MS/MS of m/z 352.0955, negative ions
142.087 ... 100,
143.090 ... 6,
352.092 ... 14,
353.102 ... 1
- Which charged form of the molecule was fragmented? [M-H]-
- Proposed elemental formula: C17H20ClNO5
- Fragment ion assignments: 142.087 C7H12NO2-
- Assigned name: 1-[2-(8-chloro-2,3-dihydro-1,4-benzodioxin-6-yl)acetyl]-6-methylpiperidine-3-carboxylic acid
- Please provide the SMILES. CC1CCC(C(=O)O)CN1C(=O)Cc1cc(Cl)c2c(c1)OCCO2
- MS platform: Bruker timsTOF Pro 2
- Energy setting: 20 eV
- CCS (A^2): 188.5
